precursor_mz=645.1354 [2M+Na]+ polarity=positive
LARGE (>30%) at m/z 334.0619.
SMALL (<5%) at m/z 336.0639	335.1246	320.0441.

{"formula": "C16H13N3O2S", "precursor_ion": "C32H26N6NaO4S2+", "instrument": "Bruker timsTOF Pro 2", "collision_energy": "60 eV", "ccs": "267.9"}
